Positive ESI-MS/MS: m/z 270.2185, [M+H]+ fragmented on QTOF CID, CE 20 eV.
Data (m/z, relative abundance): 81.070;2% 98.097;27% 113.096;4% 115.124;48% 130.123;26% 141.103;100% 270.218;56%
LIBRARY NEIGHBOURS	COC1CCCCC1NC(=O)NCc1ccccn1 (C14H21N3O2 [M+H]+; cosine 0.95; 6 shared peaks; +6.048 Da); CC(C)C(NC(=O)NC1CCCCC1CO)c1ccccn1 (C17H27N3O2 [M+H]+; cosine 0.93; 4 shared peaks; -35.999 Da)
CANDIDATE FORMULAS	C14H27N3O2 (+3.3 ppm), C7H24FN9O (+9.1 ppm)
FORMULA	C14H27N3O2
PRECURSOR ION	C14H28N3O2+
FRAGMENTS	141.103 C7H13N2O+; 130.123 C7H16NO+; 115.124 C6H15N2+; 113.096 C7H13O+; 98.097 C6H12N+
SMILES	COCCC1(CNC(=O)NC2CCCN(C)C2)CC1
NAME	3-{[1-(2-methoxyethyl)cyclopropyl]methyl}-1-(1-methylpiperidin-3-yl)urea
